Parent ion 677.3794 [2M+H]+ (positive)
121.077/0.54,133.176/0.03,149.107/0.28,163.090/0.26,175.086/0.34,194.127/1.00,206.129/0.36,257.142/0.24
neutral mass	338.1855
formula	C18H22N6O
precursor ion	C36H45N12O2+
fragments	206.129 C11H16N3O+, 194.127 C10H16N3O+, 175.086 C10H11N2O+, 149.107 C9H13N2+, 121.077 C7H9N2+
smiles	Cc1nc(NCC2CCC(=O)N(C)C2c2cnn(C)c2)ccc1C#N
instrument	Bruker timsTOF Pro 2
collision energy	60 eV
ccs	270.3
